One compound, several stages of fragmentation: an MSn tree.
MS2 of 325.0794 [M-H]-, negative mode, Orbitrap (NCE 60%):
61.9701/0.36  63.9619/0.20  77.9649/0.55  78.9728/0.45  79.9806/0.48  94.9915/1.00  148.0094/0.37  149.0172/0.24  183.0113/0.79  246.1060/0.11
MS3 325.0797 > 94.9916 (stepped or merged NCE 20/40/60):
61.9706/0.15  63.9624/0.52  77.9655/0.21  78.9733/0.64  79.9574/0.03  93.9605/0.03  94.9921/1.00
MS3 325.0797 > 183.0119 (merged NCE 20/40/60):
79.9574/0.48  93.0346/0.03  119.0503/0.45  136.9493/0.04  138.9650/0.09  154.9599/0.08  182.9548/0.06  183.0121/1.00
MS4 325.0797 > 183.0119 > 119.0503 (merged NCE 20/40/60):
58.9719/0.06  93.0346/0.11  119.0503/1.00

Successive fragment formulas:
C13H17N4O2S2- -(C13H14N2S)-> H3N2O2S-
{"formula": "C13H18N4O2S2", "smiles": "c1ccc2nc(N3CCCC(CNS(N)(=O)=O)C3)sc2c1"}
